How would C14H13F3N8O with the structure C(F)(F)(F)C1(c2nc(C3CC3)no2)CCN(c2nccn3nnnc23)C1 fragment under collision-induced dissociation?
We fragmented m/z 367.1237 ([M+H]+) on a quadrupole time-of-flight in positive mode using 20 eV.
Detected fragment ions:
strong (>30%): 229.0704
medium (5-30%): 121.0514 137.0215 189.0577 199.0685 [C9H9F2N2O+] 209.0639 219.0749 [C9H10F3N2O+] 237.0593 257.0651 339.1185 367.1251 [C14H14F3N8O+]
weak (<5%): 135.0672 179.0434 [C6H6F3N2O+] 210.0477 [C9H6F2N3O+] 299.1055 319.1121
